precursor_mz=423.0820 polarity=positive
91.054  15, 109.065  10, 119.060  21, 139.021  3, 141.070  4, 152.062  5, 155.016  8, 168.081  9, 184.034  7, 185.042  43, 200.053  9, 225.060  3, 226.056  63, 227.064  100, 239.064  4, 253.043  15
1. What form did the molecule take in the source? [M+H]+
2. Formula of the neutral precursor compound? C22H18N2O3S2
3. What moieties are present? amide, sulfone, benzene ring, thiazole
4. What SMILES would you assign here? Cc1ccc(S(=O)(=O)CC(=O)Nc2nc(-c3ccc4ccccc4c3)cs2)cc1
5. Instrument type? Orbitrap ID-X
6. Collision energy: 60% (normalized)
